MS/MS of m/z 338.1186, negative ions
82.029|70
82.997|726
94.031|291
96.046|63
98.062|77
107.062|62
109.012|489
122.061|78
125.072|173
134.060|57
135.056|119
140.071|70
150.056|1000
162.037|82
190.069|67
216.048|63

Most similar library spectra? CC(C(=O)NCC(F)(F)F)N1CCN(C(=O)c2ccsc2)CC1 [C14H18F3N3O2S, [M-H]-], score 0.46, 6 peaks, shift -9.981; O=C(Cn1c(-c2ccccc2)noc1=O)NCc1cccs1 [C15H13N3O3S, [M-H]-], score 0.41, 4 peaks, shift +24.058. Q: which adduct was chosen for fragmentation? [M-H]-. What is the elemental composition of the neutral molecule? C15H21N3O4S. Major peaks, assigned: 162.037 C9H8NS-; 150.056 C8H8NO2-; 135.056 C7H7N2O-; 125.072 C6H9N2O-; 122.061 C7H8NO-; 109.012 C6H5S-; 94.031 C5H4NO-; 82.997 C4H3S-. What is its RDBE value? 7. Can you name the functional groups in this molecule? amide; alcohol; piperidine; thiophene. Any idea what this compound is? 1-[3-acetamido-3-(thiophen-2-yl)propanoyl]-3-hydroxypiperidine-3-carboxamide. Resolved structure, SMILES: CC(=O)NC(CC(=O)N1CCCC(O)(C(N)=O)C1)c1cccs1. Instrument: Bruker timsTOF Pro 2. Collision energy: 60 eV. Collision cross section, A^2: 185.9.
